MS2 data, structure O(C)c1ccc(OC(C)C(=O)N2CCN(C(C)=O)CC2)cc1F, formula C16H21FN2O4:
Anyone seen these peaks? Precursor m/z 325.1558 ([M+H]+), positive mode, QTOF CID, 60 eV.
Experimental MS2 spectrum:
large (over 30%): 127.0200 [C6H4FO2+]	126.0481 [C7H7FO+]	109.0456 [C7H6F+]	95.0298 [C6H4F+]	87.0922 [C4H11N2+]	85.0766 [C4H9N2+]	68.0500 [C4H6N+] | medium (5 to 30%): 113.0714 [C5H9N2O+]
Collision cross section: 176.0
